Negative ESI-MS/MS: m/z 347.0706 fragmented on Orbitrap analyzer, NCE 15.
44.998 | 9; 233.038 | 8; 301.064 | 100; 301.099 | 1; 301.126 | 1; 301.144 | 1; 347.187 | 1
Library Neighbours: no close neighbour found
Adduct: [M+HCOO]-
Candidate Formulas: C15H14N2O3S (-0.4 ppm), C14H16ClFO4 (+0.9 ppm), C7H16ClFN6O2S (-1.3 ppm), C10H15ClN6OS (+2.4 ppm); 30 CHNOPSFCl formulas within 5 ppm
Formula: C15H14N2O3S
Precursor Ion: C16H15N2O5S-
Fragments: 301.064 C15H13N2O3S-, 233.038 C11H9N2O2S-
Smiles: CC(O)(CNC(=O)c1ccc2ncsc2c1)c1ccco1
